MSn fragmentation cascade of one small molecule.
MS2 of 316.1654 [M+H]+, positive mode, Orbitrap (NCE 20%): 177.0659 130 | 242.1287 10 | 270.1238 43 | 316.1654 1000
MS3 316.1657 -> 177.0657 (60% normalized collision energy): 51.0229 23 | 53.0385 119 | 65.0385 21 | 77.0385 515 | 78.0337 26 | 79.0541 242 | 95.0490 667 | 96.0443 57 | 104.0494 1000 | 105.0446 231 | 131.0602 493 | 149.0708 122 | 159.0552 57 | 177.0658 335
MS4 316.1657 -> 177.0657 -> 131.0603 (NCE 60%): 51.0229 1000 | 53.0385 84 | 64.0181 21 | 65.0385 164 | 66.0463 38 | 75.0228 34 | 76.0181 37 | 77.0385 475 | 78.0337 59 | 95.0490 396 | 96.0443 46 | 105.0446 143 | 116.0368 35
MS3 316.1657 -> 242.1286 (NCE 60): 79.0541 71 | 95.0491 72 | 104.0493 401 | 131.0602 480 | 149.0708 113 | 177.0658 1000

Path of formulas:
C17H22N3O3+ -(C3H6O2)-> C14H16N3O+
Question: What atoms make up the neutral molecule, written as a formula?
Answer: C17H21N3O3
Question: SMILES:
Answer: CCOC(=O)C1CCN(C(=O)c2cn3cc(C)ccc3n2)CC1
